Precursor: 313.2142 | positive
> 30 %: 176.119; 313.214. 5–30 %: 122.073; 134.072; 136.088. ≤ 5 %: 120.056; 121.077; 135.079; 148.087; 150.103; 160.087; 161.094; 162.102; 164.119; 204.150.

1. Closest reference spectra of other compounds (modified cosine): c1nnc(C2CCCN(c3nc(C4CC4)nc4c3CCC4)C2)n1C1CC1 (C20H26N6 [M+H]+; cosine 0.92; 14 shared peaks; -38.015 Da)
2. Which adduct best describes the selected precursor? [M+H]+
3. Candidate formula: C17H24N6
4. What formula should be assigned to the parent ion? C17H25N6+
5. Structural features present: piperidine; pyrimidine
6. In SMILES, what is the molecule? Cc1nc(C)c(C)c(N2CCCC(c3nncn3C3CC3)C2)n1
7. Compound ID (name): 4-[3-(4-cyclopropyl-4H-1,2,4-triazol-3-yl)piperidin-1-yl]-2,5,6-trimethylpyrimidine
8. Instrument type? Bruker timsTOF Pro 2
9. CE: 20/40/60 eV combined
10. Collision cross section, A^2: 173.0
